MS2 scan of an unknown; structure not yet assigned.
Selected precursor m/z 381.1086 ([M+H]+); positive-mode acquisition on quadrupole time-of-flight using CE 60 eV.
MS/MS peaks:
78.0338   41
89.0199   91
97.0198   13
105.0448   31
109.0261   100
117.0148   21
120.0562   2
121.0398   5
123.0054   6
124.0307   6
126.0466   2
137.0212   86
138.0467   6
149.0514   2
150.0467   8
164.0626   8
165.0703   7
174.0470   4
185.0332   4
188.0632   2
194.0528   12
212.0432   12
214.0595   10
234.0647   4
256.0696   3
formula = C16H12F4N6O
smiles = Fc1cnc(N2CCC(c3nc(-c4ccccn4)no3)(C(F)(F)F)C2)cn1
